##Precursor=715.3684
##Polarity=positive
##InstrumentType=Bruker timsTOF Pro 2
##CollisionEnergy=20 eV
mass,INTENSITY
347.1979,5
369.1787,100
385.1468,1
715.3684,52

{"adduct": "[2M+Na]+", "formula": "C19H26N2O4", "precursor_ion": "C38H52N4NaO8+"}
